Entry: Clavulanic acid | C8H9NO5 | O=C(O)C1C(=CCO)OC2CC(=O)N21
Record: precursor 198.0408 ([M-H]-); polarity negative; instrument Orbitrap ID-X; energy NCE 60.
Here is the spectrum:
41.0028:73 41.9980:40 43.0184:100 66.0344:12 82.0291:38 94.0291:18 107.0369:19 108.0449:16
